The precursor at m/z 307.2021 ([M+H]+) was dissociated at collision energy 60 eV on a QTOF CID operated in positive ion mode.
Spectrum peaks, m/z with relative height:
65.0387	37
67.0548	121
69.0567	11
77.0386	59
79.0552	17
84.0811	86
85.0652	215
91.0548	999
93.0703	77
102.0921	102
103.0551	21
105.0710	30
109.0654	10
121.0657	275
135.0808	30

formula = C17H26N2O3
smiles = COc1ccccc1CC(C)(C)NC(=O)NCC1CCCO1
